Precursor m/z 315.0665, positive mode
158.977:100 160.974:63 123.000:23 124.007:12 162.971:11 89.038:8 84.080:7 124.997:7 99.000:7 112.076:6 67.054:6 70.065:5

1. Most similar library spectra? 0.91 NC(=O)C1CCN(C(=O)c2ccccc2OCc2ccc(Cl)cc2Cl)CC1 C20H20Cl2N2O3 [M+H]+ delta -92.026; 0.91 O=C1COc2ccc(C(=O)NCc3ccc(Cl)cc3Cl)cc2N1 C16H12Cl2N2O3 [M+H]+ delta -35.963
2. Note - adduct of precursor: [M+H]+
3. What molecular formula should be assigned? C14H16Cl2N2O2
4. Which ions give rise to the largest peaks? 158.977 C7H5Cl2+, 124.007 C7H5Cl+, 123.000 C7H4Cl+, 112.076 C6H10NO+, 89.038 C7H5+, 84.080 C5H10N+, 70.065 C4H8N+, 67.054 C5H7+
5. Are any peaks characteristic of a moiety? 84.080 = tetrahydropyridinium (piperidine type)
6. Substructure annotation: amide, lactam, benzene ring, aryl chloride
7. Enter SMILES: O=C(Cc1cc(Cl)ccc1Cl)NCC1CCCC(=O)N1
8. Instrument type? Bruker timsTOF Pro 2
9. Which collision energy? 60 eV
10. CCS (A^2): 172.9
